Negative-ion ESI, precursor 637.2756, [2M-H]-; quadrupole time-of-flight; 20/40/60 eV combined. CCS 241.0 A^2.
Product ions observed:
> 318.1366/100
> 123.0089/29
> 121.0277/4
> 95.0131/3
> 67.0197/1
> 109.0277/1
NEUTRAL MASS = 319.1420
PRECURSOR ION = C34H41N2O10-
FRAGMENTS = 318.1366 C17H20NO5-; 123.0089 C6H3O3-; 121.0277 C7H5O2-
FORMULA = C17H21NO5
RDBE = 8
GROUPS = amide, phenol, benzene ring
SMILES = O1CC(C(=O)N2CC(C3CCOCC3)C2)Oc2cc(O)ccc21
